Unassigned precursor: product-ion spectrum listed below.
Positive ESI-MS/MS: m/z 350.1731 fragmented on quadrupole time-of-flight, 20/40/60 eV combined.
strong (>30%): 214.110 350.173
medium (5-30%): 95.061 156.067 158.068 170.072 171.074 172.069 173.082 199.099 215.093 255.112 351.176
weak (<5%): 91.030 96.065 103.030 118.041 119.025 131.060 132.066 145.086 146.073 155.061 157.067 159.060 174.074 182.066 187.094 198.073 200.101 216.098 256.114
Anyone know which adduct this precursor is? [M+H]+. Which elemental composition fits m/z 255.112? C13H13N5O+. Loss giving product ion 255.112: C5H7N2. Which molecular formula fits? C18H19N7O. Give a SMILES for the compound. Cc1cc(C)n(-c2ccc(-c3noc(CCc4cnn(C)c4)n3)cn2)n1. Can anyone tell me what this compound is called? 2-(3,5-dimethyl-1H-pyrazol-1-yl)-5-{5-[2-(1-methyl-1H-pyrazol-4-yl)ethyl]-1,2,4-oxadiazol-3-yl}pyridine.
